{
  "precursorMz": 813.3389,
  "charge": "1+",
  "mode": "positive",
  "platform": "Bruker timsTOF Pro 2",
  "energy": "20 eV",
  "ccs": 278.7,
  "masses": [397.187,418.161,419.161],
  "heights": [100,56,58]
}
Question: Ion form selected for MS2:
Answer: [2M+Na]+
Question: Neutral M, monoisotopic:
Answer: 395.1733
Question: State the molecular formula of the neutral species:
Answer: C23H25NO5
Question: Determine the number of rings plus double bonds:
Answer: 12
